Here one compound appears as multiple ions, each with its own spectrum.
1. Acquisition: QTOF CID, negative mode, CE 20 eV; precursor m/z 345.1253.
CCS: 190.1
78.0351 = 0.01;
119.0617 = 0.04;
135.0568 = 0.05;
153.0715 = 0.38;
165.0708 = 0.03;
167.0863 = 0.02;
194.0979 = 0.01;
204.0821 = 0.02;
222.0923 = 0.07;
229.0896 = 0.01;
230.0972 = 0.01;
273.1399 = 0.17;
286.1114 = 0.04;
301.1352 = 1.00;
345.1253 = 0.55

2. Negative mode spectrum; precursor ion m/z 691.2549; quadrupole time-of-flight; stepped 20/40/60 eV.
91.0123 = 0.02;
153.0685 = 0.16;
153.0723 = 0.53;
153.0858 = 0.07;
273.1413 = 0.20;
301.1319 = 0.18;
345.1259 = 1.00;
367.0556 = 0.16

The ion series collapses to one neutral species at 346.1326 from 345.1253 as [M-H]-; 346.1311 from 691.2549 as [2M-H]-.
{"formula": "C21H18N2O3", "fragments": "from the [M-H]- precursor, 301.1352 C20H17N2O-, 273.1399 C19H17N2-, 222.0923 C15H12NO-, 153.0715 C12H9-, 135.0568 C7H7N2O-", "smiles": "CN(Cc1ccccc1-c1ccccc1)C(=O)c1ccc(C(=O)O)cn1"}
